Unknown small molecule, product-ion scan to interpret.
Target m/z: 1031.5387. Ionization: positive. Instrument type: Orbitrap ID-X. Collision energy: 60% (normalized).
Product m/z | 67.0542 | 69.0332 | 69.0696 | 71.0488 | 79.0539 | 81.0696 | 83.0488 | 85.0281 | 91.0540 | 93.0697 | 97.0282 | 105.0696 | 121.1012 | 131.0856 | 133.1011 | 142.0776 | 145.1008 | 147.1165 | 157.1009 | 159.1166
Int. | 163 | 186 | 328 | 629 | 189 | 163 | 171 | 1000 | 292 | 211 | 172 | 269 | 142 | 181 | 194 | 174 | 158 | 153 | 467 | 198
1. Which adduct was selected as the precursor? [M+H-H2O]+
2. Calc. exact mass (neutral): 1048.5454
3. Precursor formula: C51H83O21+
4. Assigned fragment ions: 97.0282 C5H5O2+; 85.0281 C4H5O2+; 83.0488 C5H7O+; 71.0488 C4H7O+; 69.0696 C5H9+; 69.0332 C4H5O+
5. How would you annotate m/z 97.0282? C5H5O2+
6. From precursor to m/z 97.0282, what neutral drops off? C46H78O19
7. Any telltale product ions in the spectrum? 69.0696 = prenyl cation
8. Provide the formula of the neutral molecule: C51H84O22
9. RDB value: 10
10. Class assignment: Steroids and steroid derivatives / Steroidal glycosides
11. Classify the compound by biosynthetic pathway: Terpenoids; Steroids
12. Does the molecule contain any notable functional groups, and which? alcohol; glycoside; steroid-type tetracycle
13. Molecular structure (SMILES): CC(CCC1(O)OC2CC3C4CC=C5CC(OC6OC(CO)C(OC7OC(C)C(O)C(O)C7O)C(O)C6OC6OC(C)C(O)C(O)C6O)CCC5(C)C4CCC3(C)C2C1C)COC1OC(CO)C(O)C(O)C1O
14. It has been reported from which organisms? Tribulus terrestris, Trigonella foenum-graecum, among others
